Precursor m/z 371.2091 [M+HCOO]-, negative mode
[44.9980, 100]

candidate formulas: C11H28ClFN8 (-0.2 ppm), C19H26N4O (+0.7 ppm), C19H34S2 (+2.2 ppm), C11H30N6O3S (+2.7 ppm), C14H26F4N4 (+4.7 ppm); 12 CHNOPSFCl formulas within 5 ppm
formula: C19H26N4O
rdbe: 9
smiles: CCc1cccc(CC(=O)NCC2CNCC2c2cncn2C)c1
instrument: Orbitrap ID-X
collision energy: NCE 60%
